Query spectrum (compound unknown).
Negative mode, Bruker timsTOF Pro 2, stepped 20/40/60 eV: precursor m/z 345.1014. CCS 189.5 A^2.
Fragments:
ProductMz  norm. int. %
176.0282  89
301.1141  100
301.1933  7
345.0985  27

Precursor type [M-H]-; M(neutral) = 345.1014 + 1.0073 = 346.1087 Da.
With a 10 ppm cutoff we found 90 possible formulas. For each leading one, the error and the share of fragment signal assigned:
C13H16F2N4O5 -0.6 ppm, 97%
C18H19ClN2O3 +0.7 ppm, 97%
C17H19N2O4P +1.3 ppm, 97%
C16H15FN4O4 +2.7 ppm, 97%
The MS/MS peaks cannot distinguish C18H19ClN2O3 from C13H16F2N4O5. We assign C18H19ClN2O3 (+0.7 ppm error, RDBE 10).
Taking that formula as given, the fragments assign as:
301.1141 C17H18ClN2O-, loss of carbon dioxide (CO2)
176.0282 C10H7ClN-, loss of C8H11NO3
Fragment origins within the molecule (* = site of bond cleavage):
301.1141 *CC1CCCCN1C(=O)c1cc(Cl)cc2ccc(C)nc12
176.0282 *c1cc(Cl)cc2ccc(C)nc12
Assigned: 2-[1-(6-chloro-2-methylquinoline-8-carbonyl)piperidin-2-yl]acetic acid / C18H19ClN2O3 / Cc1ccc2cc(Cl)cc(C(=O)N3CCCCC3CC(=O)O)c2n1
